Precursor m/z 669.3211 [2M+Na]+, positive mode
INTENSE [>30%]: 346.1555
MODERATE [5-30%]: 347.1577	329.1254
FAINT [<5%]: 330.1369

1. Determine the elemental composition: C16H22FN3O3
2. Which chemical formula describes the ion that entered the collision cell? C32H44F2N6NaO6+
3. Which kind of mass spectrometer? Bruker timsTOF Pro 2
4. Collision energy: 20 eV
5. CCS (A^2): 262.1
